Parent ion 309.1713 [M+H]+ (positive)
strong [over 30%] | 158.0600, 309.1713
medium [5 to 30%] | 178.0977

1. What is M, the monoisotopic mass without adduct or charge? 308.1637
2. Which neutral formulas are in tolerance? C18H20N4O (+1.0 ppm), C10H21F5N4O (+1.5 ppm), C18H28S2 (+2.5 ppm), C16H25N2O2P (-4.4 ppm), C17H25ClN2O (-4.9 ppm); 12 CHNOPSFCl formulas within 5 ppm
3. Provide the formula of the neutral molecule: C18H20N4O
4. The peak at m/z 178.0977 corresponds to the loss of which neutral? C9H9N
5. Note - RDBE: 11
6. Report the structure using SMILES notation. Cn1ccc2c(C(=O)N3CCCC(c4cn[nH]c4)C3)cccc21
7. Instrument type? Orbitrap ID-X
8. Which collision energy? NCE 20
